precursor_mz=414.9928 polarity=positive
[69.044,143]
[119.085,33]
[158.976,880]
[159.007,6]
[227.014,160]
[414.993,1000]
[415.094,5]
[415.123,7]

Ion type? [M+H]+
Monoisotopic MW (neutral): 413.9860
Molecular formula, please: C18H14Cl4N2O
What's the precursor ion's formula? C18H15Cl4N2O+
Name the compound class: Benzylethers
Annotation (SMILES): Clc1ccc(COC(Cn2ccnc2)c2ccc(Cl)cc2Cl)c(Cl)c1
Putative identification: Miconazole
MS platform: Orbitrap ID-X
Energy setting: NCE 20
